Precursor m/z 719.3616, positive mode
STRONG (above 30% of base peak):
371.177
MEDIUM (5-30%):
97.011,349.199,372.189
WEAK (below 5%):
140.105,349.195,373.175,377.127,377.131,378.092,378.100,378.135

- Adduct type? [2M+Na]+
- Monoisotopic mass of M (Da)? 348.1871
- Formula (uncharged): C19H28N2O2S
- formula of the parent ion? C38H56N4NaO4S2+
- Major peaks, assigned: 97.011 C5H5S+
- Determine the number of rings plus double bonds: 7
- Proposed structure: CC(=O)NC1CCC(NC(=O)c2csc(C3CCCCC3)c2)CC1
- MS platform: Bruker timsTOF Pro 2
- Collision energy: stepped 20/40/60 eV
- Collision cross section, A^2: 278.3
